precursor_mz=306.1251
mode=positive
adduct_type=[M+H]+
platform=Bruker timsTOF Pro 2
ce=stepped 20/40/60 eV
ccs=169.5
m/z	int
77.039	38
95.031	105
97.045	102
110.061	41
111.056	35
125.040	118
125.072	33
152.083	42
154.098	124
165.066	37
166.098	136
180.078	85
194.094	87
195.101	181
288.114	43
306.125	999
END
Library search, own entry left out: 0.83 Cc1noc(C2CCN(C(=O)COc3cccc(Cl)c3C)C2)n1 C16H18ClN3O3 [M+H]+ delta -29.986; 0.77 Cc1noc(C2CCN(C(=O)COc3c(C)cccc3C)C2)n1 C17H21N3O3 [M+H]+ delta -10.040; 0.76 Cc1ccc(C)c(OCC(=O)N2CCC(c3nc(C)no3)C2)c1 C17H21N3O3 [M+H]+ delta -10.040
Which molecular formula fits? C15H16FN3O3
Fragment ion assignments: 288.114 C15H15FN3O2+, 154.098 C7H12N3O+, 125.040 C7H6FO+, 97.045 C6H6F+, 95.031 C6H4F+
Which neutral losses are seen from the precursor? H2O (water) to 288.114
Report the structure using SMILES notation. Cc1noc(C2CCN(C(=O)COc3ccccc3F)C2)n1
Identify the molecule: 2-(2-fluorophenoxy)-1-[3-(3-methyl-1,2,4-oxadiazol-5-yl)pyrrolidin-1-yl]ethan-1-one
